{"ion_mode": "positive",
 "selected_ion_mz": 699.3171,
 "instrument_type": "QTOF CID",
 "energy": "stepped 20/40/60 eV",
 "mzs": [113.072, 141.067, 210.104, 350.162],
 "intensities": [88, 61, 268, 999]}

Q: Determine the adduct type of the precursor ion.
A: [2M+H]+
Q: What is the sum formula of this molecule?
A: C19H19N5O2
Q: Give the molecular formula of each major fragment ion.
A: 350.162 C19H20N5O2+; 210.104 C13H12N3+; 113.072 C5H9N2O+
Q: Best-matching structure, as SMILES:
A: O=C(CN1CCCNC1=O)Nc1cccc(-c2nc3ccccc3[nH]2)c1
